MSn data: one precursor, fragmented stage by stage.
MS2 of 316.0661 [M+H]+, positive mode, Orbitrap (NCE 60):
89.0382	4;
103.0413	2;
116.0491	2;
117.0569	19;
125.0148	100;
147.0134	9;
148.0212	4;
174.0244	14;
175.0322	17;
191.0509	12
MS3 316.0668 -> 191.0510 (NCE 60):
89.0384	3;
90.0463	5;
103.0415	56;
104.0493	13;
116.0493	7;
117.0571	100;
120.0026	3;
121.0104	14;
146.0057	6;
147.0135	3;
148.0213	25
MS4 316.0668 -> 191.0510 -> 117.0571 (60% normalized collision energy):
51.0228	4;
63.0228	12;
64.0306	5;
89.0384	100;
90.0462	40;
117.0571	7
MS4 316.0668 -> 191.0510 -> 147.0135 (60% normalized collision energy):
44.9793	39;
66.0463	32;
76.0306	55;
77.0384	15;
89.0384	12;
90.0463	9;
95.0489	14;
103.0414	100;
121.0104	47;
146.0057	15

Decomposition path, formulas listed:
C16H15ClN3S+ -(C7H6Cl)-> C9H9N3S+ -(CH4N2)-> C8H5NS+
formula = C16H14ClN3S
smiles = Nn1cc(-c2ccccc2)nc1SCc1ccccc1Cl
name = 2-[(2-chlorobenzyl)sulfanyl]-4-phenyl-1H-imidazol-1-amine
